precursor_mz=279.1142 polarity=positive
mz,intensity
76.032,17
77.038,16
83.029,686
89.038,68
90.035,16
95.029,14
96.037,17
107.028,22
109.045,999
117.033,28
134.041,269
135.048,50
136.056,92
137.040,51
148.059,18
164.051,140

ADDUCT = [M+H-CH3OH]+
CANDIDATE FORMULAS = C15H19FN2O4 (+0.8 ppm), C16H15FN6 (-3.5 ppm), C18H18F4 (-4.3 ppm), C16H20F2N2S (+5.2 ppm), C15H22N2O3S (-6.4 ppm); 38 CHNOPSFCl formulas within 10 ppm
FORMULA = C15H19FN2O4
FRAGMENTS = 164.051 C9H7FNO+; 136.056 C8H7FN+; 134.041 C8H5FN+; 109.045 C7H6F+; 89.038 C7H5+
SMILES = Fc1cc(C(=O)OC)cc(NCC(=O)N2CCOCC2)c1C
NAME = methyl 3-fluoro-4-methyl-5-{[2-(morpholin-4-yl)-2-oxoethyl]amino}benzoate
INSTRUMENT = Bruker timsTOF Pro 2
COLLISION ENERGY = 60 eV
CCS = 161.6
